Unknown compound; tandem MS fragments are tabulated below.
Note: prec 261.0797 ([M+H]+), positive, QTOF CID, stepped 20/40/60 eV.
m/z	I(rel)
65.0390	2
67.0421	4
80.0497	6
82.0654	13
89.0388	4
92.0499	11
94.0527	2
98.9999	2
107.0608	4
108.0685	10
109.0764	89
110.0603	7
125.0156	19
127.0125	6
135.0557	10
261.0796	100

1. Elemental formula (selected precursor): C14H14ClN2O+
2. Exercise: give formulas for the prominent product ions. 135.0557 C7H7N2O+, 125.0156 C7H6Cl+, 109.0764 C6H9N2+, 108.0685 C6H8N2+, 107.0608 C6H7N2+, 92.0499 C6H6N+, 89.0388 C7H5+, 80.0497 C5H6N+
3. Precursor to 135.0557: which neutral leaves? C7H7Cl
4. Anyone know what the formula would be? C14H13ClN2O
5. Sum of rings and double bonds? 9
6. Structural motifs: amide; benzene ring; pyridine; aryl chloride
7. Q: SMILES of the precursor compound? Cc1ccncc1NC(=O)Cc1ccc(Cl)cc1
8. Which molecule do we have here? 2-(4-chlorophenyl)-N-(4-methylpyridin-3-yl)acetamide
